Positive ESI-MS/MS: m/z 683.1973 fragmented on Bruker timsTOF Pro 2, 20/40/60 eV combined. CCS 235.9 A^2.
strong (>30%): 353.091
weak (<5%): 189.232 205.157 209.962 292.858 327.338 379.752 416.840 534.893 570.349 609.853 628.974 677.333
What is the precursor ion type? [2M+Na]+
Candidate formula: C17H18N2O3S
What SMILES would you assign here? O=C(O)C1CCN(C(=O)c2csc(CCc3ccccc3)n2)C1
